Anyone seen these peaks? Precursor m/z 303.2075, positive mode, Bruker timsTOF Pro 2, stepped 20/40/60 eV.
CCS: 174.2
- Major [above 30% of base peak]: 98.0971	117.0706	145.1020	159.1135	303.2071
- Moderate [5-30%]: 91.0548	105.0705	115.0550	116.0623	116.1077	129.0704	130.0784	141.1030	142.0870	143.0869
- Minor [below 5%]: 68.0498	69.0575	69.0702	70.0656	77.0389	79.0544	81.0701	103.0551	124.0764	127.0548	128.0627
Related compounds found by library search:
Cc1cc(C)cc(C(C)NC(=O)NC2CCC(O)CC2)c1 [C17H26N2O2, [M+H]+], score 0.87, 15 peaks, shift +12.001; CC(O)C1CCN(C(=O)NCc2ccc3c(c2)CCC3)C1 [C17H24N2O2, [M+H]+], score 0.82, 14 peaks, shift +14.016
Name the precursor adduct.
[M+H]+
What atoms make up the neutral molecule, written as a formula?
C18H26N2O2
Main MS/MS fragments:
159.1135 C7H15N2O2+; 145.1020 C11H13+; 98.0971 C6H12N+
Do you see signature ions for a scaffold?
91.0548 = benzyl/tropylium
Best-matching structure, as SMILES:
CC(O)C1CCN(C(=O)NC2CCCCc3ccccc32)C1
